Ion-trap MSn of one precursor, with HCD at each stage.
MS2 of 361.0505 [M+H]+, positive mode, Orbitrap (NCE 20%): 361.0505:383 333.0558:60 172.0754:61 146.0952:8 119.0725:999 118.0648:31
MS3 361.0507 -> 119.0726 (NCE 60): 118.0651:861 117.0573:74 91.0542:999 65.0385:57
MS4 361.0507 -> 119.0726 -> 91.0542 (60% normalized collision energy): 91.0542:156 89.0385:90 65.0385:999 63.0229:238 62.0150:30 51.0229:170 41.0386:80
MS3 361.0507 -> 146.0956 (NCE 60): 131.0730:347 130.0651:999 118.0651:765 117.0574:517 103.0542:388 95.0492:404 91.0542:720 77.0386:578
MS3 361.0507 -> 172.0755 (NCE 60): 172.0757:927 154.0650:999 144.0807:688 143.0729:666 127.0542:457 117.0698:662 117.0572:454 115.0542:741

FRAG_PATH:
C18H15Cl2N2O2+ -(C10H6Cl2NO2)-> C8H9N+ -(CH2N)-> C7H7+
C18H15Cl2N2O2+ -(C8H3Cl2NO2)-> C10H12N+
C18H15Cl2N2O2+ -(C7H5Cl2NO)-> C11H10NO+
Suggest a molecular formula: C18H14Cl2N2O2
2D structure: O=C1CC(N2CCc3ccccc32)C(=O)N1c1cc(Cl)cc(Cl)c1
